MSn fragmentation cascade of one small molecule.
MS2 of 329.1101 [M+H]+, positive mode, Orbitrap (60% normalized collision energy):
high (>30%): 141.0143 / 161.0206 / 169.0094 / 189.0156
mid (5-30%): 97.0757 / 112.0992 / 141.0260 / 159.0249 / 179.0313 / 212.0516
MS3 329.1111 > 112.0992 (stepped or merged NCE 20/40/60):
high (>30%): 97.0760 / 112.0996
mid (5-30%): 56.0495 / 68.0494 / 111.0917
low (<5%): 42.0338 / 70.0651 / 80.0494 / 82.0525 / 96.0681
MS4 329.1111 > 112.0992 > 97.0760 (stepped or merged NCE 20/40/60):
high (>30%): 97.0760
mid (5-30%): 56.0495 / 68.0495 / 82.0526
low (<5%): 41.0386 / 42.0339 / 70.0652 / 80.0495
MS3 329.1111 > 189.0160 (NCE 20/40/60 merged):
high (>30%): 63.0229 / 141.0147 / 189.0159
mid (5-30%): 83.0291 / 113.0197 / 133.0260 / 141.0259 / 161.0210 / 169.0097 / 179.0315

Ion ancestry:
C15H16F3N2O3+ -(C9H4F3O3)-> C6H12N2+ -(CH3)-> C5H9N2+
C15H16F3N2O3+ -(C7H12N2O)-> C8H4F3O2+
- Neutral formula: C15H15F3N2O3
- Please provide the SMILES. O=C(c1cc(O)ccc1C(F)(F)F)N1CCN(C2CC2)C(=O)C1
